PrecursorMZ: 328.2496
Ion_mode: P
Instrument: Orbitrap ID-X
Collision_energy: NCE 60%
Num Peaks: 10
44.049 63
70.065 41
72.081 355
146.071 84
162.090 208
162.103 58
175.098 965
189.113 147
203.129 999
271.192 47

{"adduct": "[M+H]+", "neutral_mass": "327.2423", "precursor_ion": "C19H30N5+", "fragments": "271.192 C16H23N4+, 203.129 C11H15N4+, 189.113 C10H13N4+, 175.098 C9H11N4+, 162.090 C8H10N4+, 146.071 C8H8N3+, 72.081 C4H10N+, 44.049 C2H6N+", "formula": "C19H29N5", "rdbe": "8", "groups": "tertiary amine; pyrimidine", "smiles": "c1nc(N2CCCN(C)CC2)c2c(C)c(C)n(C3CCCC3)c2n1"}
